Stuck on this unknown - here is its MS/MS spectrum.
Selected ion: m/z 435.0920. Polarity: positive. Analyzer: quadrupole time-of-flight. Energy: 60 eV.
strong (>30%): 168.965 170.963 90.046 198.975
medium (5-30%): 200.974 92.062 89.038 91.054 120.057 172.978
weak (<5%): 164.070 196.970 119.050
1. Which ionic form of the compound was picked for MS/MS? [M+H]+
2. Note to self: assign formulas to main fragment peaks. 198.975 C8H8BrO+, 168.965 C7H6Br+, 164.070 C9H10NO2+, 120.057 C8H8O+, 92.062 C7H8+, 91.054 C7H7+, 90.046 C7H6+, 89.038 C7H5+
3. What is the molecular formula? C20H23BrN2O4
4. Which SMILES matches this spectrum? COc1ccc(Br)cc1CN(C)C(C)C(=O)Nc1ccc2c(c1)OCCO2
